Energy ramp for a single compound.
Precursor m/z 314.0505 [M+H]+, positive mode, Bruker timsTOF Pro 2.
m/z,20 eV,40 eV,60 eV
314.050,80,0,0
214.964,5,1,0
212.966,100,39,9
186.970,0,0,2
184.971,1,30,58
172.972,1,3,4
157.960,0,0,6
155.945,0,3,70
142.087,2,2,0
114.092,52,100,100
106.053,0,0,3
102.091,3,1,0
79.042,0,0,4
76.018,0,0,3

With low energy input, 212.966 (C7H6BrN2O+) is the prominent product ion; with high energy input, 114.092 (C6H12NO+) is.
{"fragments": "212.966 C7H6BrN2O+, 184.971 C6H6BrN2+, 155.945 C5H3BrN+, 114.092 C6H12NO+", "formula": "C12H16BrN3O2", "smiles": "CC1COCCN1CC(=O)Nc1ccc(Br)cn1"}
